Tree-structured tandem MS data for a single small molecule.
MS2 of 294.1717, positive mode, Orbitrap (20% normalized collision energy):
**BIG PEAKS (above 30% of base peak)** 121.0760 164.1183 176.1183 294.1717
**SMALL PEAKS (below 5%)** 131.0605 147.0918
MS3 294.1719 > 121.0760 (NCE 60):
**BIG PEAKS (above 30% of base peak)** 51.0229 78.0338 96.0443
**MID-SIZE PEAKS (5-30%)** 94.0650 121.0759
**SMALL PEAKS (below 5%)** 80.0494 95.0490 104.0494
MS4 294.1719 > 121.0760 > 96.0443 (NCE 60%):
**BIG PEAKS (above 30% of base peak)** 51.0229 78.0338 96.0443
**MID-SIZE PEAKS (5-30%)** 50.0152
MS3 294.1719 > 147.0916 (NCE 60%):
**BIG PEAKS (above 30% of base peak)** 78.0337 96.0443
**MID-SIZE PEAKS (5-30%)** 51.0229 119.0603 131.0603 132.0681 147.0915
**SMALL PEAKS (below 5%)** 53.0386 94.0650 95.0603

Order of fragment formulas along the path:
C17H20N5+ -(C10H11N3)-> C7H9N2+
C17H20N5+ -(C8H9N3)-> C9H11N2+
Which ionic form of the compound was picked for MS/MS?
[M+H]+
Give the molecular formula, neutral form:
C17H19N5
Structural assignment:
c1ccc(N2CCN(Cc3nc4ccccc4[nH]3)CC2)nc1
